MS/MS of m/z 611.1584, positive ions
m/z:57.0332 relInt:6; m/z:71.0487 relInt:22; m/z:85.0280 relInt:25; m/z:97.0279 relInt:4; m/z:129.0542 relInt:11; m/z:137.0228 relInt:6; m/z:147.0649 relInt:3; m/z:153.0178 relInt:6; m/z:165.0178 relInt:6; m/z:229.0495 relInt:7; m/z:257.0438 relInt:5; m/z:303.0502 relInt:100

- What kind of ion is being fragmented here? [M+H]+
- So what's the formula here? C27H30O16
- Is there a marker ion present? 153.0178 = flavonoid A-ring RDA ion (1,3A+)
- Predicted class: Flavonoid glycosides
- Biosynthetic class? Shikimates and Phenylpropanoids / Flavonoids / Flavonols
- Write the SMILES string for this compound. CC1OC(OCC2OC(Oc3c(-c4ccc(O)c(O)c4)oc4cc(O)cc(O)c4c3=O)C(O)C(O)C2O)C(O)C(O)C1O
- What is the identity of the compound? RUTIN
- MS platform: Orbitrap ID-X
- Which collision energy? merged NCE 15/20/60
